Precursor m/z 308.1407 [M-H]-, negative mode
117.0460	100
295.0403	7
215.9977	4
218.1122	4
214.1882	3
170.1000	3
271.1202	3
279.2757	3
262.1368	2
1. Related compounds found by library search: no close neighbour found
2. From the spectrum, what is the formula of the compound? C18H19N3O2
3. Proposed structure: COCCC(=O)Nc1cccc(Cn2cnc3ccccc32)c1
4. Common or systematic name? N-{3-[(1H-1,3-benzodiazol-1-yl)methyl]phenyl}-3-methoxypropanamide
5. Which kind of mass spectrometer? Bruker timsTOF Pro 2
6. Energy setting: 20/40/60 eV combined
7. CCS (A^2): 191.0
